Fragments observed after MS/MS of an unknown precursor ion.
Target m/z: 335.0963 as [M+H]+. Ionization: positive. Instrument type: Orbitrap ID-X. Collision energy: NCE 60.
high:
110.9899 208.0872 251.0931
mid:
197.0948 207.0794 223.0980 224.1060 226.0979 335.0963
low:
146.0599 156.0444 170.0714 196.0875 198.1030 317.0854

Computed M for [M+H]+: 335.0963 - 1.0073 = 334.0890
Elemental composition C18H14N4OS (+0.6 ppm, RDBE 14), picked from 44 formulas within 5 ppm.
Main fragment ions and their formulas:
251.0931 C14H11N4O+, loss of C4H4S
223.0980 C13H11N4+, loss of C5H4OS
208.0872 C13H10N3+, loss of C5H5NOS
110.9899 C5H3OS+, loss of C13H12N4
Fragments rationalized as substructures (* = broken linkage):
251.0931 *C(=O)Nc1cccc(-c2nc3ncccn3c2C)c1
223.0980 *Nc1cccc(-c2nc3ncccn3c2C)c1
208.0872 *c1cccc(-c2nc3ncccn3c2C)c1
110.9899 *C(=O)c1cccs1
This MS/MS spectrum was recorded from n1c(-c2cccc(NC(=O)c3cccs3)c2)c(C)n2cccnc12, which has the formula C18H14N4OS.
